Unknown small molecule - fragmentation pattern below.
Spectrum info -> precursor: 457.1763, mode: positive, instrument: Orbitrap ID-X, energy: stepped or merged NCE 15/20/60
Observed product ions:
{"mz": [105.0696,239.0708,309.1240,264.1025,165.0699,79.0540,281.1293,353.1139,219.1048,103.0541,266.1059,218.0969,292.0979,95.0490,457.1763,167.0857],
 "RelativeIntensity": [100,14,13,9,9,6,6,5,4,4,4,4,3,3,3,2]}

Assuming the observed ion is [M+H]+, M is 457.1763 - 1.0073 = 456.1690 Da.
We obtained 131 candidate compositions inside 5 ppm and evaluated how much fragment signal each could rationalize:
C20H24N8O3S -0.4 ppm, 100%
C27H24N2O5 +1.1 ppm, 100%
C16H28F3N6O2PS +1.3 ppm, 98%
C24H25FN2O6 -1.4 ppm, 100%
Result: C27H24N2O5 (+1.1 ppm, RDBE 17). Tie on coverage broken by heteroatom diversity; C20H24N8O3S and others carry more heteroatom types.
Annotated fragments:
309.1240 C18H17N2O3+, loss of C9H8O2
264.1025 C17H14NO2+, loss of C10H11NO3
165.0699 C13H9+, loss of C14H16N2O5
105.0696 C8H9+, loss of C19H16N2O5
79.0540 C6H7+, loss of C21H18N2O5
Assigned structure Cc1noc(-c2ccc(-c3ccc(CC(=O)O)cc3)cc2)c1NC(=O)OC(C)c1ccccc1; molecular formula C27H24N2O5.
What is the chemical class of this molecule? Biphenyls and derivatives
